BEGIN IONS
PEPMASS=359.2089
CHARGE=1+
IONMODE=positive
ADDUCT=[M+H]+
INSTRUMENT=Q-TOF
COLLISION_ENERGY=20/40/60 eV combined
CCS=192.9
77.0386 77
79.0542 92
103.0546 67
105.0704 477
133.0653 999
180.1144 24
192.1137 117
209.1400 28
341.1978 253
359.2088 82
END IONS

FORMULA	C19H26N4O3
DIAGNOSTIC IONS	77.0386 = phenyl
SMILES	Cc1cc(C)cc(C(=O)NCC2CC(c3nn(C)c(=O)n3C)CC2O)c1
